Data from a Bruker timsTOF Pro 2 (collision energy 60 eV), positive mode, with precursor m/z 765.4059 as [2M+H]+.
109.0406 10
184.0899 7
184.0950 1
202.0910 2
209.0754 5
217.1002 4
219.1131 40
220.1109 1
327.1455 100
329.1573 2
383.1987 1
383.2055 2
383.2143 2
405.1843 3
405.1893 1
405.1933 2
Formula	C21H26N4O3
Smiles	Cc1cc(C(=O)N2CCc3c(cccc3N3CCOC3=O)C2)nn1C(C)(C)C
